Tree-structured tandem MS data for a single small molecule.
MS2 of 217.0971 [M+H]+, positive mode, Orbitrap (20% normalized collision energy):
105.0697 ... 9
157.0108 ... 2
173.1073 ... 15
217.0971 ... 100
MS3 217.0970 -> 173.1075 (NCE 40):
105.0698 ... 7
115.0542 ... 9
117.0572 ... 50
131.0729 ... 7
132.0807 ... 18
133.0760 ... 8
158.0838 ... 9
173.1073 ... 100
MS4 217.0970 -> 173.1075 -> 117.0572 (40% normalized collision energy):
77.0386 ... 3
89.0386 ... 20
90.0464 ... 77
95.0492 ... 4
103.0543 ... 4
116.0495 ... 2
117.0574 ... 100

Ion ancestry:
C12H13N2O2+ -(CO2)-> C11H13N2+
formula	C12H12N2O2
name	3,5-Dimethyl-1-phenyl-1H-pyrazole-4-carboxylic acid
smiles	c1(C)c(C(=O)O)c(C)nn1-c1ccccc1
